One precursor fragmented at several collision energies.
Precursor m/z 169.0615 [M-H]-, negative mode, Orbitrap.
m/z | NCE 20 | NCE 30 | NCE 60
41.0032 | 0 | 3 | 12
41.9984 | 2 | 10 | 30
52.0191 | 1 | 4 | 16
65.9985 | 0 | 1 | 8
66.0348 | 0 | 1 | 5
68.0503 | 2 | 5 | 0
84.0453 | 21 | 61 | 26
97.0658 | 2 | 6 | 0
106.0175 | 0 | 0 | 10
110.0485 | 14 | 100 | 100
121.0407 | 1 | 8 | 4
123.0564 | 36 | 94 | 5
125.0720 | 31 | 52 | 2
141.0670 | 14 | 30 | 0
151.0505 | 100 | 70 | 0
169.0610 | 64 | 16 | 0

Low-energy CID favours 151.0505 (C7H7N2O2-), whereas high-energy CID favours 110.0485 (C5H6N2O-).
Question: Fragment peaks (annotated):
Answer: 151.0505 C7H7N2O2-, 141.0670 C6H9N2O2-, 125.0720 C6H9N2O-, 123.0564 C6H7N2O-, 110.0485 C5H6N2O-, 84.0453 C4H6NO-, 52.0191 C3H2N-, 41.9984 CNO-
Question: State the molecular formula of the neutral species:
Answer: C7H10N2O3
Question: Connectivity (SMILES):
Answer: CC1=NN(C)C(=O)C1CC(=O)O
Question: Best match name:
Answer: 2-(1,3-dimethyl-5-oxo-4,5-dihydro-1H-pyrazol-4-yl)acetic acid
